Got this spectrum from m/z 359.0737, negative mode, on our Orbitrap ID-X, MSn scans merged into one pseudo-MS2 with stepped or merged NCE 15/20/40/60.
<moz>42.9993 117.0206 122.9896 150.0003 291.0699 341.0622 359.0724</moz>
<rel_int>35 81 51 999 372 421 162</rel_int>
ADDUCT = [M-H]-
FORMULA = C14H19BCl2N2O4
RDBE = 6
GROUPS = amide, benzene ring, aryl chloride
NAME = Ixazomib
SMILES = N(CC(=O)NC(CC(C)C)B(O)O)C(=O)c1cc(Cl)ccc1Cl
